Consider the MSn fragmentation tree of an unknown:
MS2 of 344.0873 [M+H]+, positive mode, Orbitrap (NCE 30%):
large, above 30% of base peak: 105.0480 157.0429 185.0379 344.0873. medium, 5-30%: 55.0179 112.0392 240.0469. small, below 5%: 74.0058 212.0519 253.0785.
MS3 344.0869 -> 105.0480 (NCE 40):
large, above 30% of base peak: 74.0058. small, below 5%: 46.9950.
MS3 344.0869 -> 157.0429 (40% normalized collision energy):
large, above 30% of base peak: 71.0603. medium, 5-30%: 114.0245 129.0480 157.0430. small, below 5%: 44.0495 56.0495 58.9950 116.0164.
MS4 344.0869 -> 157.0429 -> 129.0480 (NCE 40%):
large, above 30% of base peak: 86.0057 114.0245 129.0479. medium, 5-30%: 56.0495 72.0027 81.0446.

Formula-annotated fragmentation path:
C14H16F2N3O3S+ -(C11H7F2NO3)-> C3H9N2S+
C14H16F2N3O3S+ -(C8H7F2NO2)-> C6H9N2OS+ -(CO)-> C5H9N2S+
{"formula": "C14H15F2N3O3S", "smiles": "CN=C1SC(CC(=O)Nc2ccc(OC(F)F)cc2)C(=O)N1C"}
